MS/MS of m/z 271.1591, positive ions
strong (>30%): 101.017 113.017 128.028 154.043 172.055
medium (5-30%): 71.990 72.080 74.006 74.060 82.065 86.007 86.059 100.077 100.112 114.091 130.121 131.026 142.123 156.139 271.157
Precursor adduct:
[M+H]+
Neutral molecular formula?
C12H22N4OS
Best-matching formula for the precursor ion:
C12H23N4OS+
Which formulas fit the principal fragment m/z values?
172.055 C6H10N3OS+, 154.043 C6H8N3S+, 128.028 C4H6N3S+, 113.017 C4H5N2S+, 101.017 C3H5N2S+
Which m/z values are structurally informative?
100.077 = methylene-morpholinium
RDB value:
4
Propose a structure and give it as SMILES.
Cc1nsc(NCC2CN(CC(C)C)CCO2)n1
Instrument:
Bruker timsTOF Pro 2
Which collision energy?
40 eV
CCS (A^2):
157.8
